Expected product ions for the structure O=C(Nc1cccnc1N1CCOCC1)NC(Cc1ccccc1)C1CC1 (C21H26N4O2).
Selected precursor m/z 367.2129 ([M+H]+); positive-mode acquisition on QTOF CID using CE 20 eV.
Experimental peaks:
strong (>30%): 180.114 [C9H14N3O+] 206.093 [C10H12N3O2+] 367.214 [C21H27N4O2+]
medium (5-30%): 91.055 [C7H7+] 145.102 [C11H13+] 162.129 [C11H16N+] 223.120 [C10H15N4O2+]
weak (<5%): 162.067 [C8H8N3O+]
CCS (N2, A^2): 187.7
